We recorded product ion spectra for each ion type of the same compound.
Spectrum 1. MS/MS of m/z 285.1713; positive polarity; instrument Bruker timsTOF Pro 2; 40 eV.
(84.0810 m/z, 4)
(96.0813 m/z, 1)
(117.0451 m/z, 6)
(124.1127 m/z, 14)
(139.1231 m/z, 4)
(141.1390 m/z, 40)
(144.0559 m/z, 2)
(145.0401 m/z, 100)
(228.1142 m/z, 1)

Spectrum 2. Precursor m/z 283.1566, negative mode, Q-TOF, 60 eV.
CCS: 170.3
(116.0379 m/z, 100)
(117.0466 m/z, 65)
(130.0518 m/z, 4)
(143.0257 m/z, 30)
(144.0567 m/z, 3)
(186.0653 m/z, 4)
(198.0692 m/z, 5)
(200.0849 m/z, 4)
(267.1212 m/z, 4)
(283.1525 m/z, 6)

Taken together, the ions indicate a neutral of 284.1640 from 285.1713 as [M+H]+, 284.1639 from 283.1566 as [M-H]-.
Question: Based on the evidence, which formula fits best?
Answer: C16H20N4O
Question: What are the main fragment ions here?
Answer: from the [M-H]- precursor, 186.0653 C10H8N3O-, 144.0567 C8H6N3-, 143.0257 C8H3N2O-, 117.0466 C7H5N2-, 116.0379 C7H4N2-
Question: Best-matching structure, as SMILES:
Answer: CC1CN2CCCC2CN1C(=O)c1c[nH]c2cccnc12
